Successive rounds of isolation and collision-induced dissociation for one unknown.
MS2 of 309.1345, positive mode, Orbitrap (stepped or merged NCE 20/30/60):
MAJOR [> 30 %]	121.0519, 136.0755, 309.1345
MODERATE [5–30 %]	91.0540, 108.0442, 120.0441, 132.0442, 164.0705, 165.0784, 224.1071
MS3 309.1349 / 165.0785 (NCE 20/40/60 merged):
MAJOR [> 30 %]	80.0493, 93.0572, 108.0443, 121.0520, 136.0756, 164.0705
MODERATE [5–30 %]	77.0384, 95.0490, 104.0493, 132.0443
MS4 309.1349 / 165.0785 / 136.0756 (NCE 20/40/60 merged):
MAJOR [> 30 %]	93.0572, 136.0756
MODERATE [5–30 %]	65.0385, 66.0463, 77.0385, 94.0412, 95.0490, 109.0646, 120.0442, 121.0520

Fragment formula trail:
C17H17N4O2+, minus C8H6N3 gives C9H11NO2+, minus CHO gives C8H10NO+
{"adduct": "[M+H]+", "formula": "C17H16N4O2", "smiles": "COc1ccccc1NC(=O)Cn1cc(-c2ccccc2)nn1"}
